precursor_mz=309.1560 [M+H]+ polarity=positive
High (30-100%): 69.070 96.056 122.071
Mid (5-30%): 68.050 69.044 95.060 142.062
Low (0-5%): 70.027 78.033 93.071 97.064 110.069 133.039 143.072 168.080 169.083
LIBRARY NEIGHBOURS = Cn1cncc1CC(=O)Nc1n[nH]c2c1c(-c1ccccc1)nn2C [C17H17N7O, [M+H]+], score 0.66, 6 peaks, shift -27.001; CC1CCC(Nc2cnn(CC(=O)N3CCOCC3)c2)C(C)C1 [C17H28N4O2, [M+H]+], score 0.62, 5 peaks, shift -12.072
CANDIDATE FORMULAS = C14H20N4O4 (+0.9 ppm), C12H22F2N4OS (+1.6 ppm), C15H21FN4S (+5.3 ppm), C12H19F3N4O2 (+8.8 ppm), C14H21ClN6 (-9.4 ppm); 24 CHNOPSFCl formulas within 10 ppm
FORMULA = C14H20N4O4
FRAGMENTS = 122.071 C6H8N3+; 96.056 C4H6N3+; 69.070 C5H9+
RDBE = 7
SMILES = C1CCC(C(=O)NC(C)C(=O)Nc2cnn(CC(=O)O)c2)C1
INSTRUMENT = Bruker timsTOF Pro 2
COLLISION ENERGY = 60 eV
CCS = 181.5
